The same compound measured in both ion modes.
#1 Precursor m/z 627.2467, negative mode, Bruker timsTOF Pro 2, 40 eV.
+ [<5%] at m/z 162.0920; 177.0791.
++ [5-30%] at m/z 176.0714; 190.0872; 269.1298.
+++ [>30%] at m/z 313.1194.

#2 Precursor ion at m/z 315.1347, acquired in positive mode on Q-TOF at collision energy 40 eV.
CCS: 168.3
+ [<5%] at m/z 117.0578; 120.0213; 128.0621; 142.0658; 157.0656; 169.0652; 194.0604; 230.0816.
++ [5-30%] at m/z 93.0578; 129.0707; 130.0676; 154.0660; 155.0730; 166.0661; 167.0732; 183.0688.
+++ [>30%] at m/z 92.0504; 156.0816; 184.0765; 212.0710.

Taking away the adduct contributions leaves 314.1270 from 627.2467 as [2M-H]-; 314.1274 from 315.1347 as [M+H]+.
formula	C17H18N2O4
fragments	from the [2M-H]- precursor, 313.1194 C17H17N2O4-, 269.1298 C16H17N2O2-, 190.0872 C11H12NO2-, 176.0714 C10H10NO2-
smiles	CCC(NC(=O)c1cccc(OCc2cccnc2)c1)C(=O)O
